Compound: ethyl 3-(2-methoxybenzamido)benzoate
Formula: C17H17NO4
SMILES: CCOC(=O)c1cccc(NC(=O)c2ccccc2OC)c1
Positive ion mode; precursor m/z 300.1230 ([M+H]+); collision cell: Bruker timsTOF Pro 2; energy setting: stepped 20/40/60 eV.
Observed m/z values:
- s (30-100%): 135.045 [C8H7O2+]
- m (5-30%): 77.039 [C6H5+] / 92.026 [C6H4O+] / 254.082 [C15H12NO3+] / 300.123 [C17H18NO4+]
- w (0-5%): 79.055 [C6H7+] / 120.021 [C7H4O2+] / 272.092 [C15H14NO4+]
